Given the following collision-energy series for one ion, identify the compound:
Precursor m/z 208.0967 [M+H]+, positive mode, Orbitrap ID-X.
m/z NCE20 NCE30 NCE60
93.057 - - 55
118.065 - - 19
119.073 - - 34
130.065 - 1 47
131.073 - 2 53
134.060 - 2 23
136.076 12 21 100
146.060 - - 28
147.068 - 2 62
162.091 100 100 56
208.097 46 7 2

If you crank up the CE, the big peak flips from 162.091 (C10H12NO+) to 136.076 (C8H10NO+).
Formula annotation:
C11H13NO3
Resolved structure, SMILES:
COc1ccc2c(c1)NC(C(=O)O)CC2
Which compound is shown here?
7-Methoxy-1,2,3,4-tetrahydroquinoline-2-carboxylic acid
